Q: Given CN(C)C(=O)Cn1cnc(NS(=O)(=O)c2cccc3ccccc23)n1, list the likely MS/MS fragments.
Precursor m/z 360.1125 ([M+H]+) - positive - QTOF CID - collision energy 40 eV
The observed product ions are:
Moderate (5–30 %): [223.0982 221.0823 194.0722 191.0169 167.0614 155.0611 98.0602 97.0513 86.0602]
Major (> 30 %): [182.0719 169.0967 127.0547]
